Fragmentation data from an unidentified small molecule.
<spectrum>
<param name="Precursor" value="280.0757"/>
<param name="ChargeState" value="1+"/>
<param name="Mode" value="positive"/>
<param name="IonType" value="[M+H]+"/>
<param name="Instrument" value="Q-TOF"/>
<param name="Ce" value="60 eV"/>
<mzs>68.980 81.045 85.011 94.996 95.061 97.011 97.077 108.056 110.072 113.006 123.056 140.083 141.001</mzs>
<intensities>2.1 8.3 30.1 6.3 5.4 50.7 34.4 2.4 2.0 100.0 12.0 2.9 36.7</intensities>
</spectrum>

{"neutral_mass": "279.0678", "fragments": "141.001 C6H5O2S+, 113.006 C5H5OS+, 97.077 C5H9N2+, 97.011 C5H5S+, 85.011 C4H5S+", "formula": "C12H13N3O3S", "smiles": "Cc1cc(C(=O)NCc2ccc(C(=O)O)s2)n(C)n1"}
